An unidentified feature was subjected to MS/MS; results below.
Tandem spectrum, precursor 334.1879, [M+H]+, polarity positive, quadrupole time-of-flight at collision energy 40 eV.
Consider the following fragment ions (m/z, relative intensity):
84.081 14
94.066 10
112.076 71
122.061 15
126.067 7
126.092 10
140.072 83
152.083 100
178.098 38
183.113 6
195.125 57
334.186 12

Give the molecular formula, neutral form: C16H23N5O3
Title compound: 4-[4-(4-methoxypyrimidin-2-yl)piperazine-1-carbonyl]-1-methylpiperidin-2-one
Putative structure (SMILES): COc1ccnc(N2CCN(C(=O)C3CCN(C)C(=O)C3)CC2)n1
